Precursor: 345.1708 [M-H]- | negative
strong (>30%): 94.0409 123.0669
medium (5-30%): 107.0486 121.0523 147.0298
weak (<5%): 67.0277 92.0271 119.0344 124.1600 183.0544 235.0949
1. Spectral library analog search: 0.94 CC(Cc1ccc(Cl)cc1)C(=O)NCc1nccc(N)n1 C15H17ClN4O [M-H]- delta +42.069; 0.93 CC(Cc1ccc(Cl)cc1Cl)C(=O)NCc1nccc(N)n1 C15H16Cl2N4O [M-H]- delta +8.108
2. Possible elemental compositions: C13H29ClF2N4S (+3.2 ppm), C21H22N4O (-3.7 ppm), C9H25F2N8O2P (-7.3 ppm), C20H27ClN2O (-9.0 ppm); 47 CHNOPSFCl formulas within 10 ppm
3. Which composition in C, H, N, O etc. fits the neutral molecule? C21H22N4O
4. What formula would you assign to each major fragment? 123.0669 C5H7N4-, 94.0409 C4H4N3-
5. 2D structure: C(c1ccccc1)C(Cc1ccccc1)C(=O)NCc1nccc(N)n1
6. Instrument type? Bruker timsTOF Pro 2
7. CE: 60 eV
8. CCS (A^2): 189.4
